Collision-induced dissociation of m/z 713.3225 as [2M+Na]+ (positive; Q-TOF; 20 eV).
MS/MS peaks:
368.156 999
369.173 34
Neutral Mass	345.1664
Formula	C16H22F3N3O2
Rdbe	6
